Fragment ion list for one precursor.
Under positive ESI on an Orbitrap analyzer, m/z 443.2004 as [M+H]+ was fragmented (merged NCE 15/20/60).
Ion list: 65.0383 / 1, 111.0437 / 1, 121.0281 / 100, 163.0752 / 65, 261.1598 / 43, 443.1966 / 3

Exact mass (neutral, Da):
442.1929
Q: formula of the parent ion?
C22H25F2N6O2+
Loss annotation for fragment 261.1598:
C7H4F2N4
What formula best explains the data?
C22H24F2N6O2
Total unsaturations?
13
SMILES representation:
CC(C)Oc1ccc(C(=O)N2CCN(Cc3nnnn3-c3ccc(F)c(F)c3)CC2)cc1
